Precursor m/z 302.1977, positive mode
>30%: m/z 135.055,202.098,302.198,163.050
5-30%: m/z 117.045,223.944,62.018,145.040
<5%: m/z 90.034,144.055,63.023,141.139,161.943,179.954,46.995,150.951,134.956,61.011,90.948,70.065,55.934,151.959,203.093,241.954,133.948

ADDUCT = [M+H]+
NEUTRAL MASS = 301.1903
FORMULA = C16H23N5O
SMILES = CC(CNC(=O)c1ccc2cc[nH]c2n1)N1CCN(C)CC1
INSTRUMENT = Orbitrap ID-X, MSn scans merged into one pseudo-MS2
COLLISION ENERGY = merged NCE 20/30/40/60
